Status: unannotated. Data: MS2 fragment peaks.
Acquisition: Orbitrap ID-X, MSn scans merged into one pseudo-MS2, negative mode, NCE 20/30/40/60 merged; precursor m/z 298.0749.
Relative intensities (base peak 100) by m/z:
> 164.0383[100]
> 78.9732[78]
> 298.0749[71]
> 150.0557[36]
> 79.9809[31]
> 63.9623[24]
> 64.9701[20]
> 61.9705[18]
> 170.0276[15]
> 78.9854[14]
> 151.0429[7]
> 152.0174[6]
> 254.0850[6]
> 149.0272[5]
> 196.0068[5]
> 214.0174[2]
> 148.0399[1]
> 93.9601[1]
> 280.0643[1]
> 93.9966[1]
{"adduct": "[M-H]-", "formula": "C13H17NO5S", "smiles": "O=C(O)c1cccc(CNS(=O)(=O)CC2CCCO2)c1"}
